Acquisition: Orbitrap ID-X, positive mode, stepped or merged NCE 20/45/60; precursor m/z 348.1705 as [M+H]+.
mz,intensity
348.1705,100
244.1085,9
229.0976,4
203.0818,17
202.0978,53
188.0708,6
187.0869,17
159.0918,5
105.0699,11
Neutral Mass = 347.1634
Precursor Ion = C21H22N3O2+
Fragments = 244.1085 C13H14N3O2+; 202.0978 C11H12N3O+; 187.0869 C11H11N2O+; 159.0918 C10H11N2+; 105.0699 C8H9+
Formula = C21H21N3O2
Rdbe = 13
Groups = amide, benzene ring, pyridine
Smiles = CC(=O)Nc1cc(C(=O)NC(C)c2ccccc2)c2ccc(C)nc2c1
Name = 7-ACETAMIDO-2-METHYL-N-(1-PHENYLETHYL)QUINOLINE-5-CARBOXAMIDE
